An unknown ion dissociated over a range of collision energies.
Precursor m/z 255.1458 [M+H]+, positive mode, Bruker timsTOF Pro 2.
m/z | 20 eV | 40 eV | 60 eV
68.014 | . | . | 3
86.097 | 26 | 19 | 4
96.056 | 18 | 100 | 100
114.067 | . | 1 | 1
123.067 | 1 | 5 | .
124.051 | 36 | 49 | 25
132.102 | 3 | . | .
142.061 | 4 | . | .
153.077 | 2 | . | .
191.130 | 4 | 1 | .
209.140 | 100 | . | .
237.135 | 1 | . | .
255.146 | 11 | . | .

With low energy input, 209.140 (C10H17N4O+) is the prominent product ion; with high energy input, 96.056 (C4H6N3+) is.
FORMULA: C11H18N4O3
SMILES: Cc1n[nH]c(CC(=O)NC(CC(C)C)C(=O)O)n1
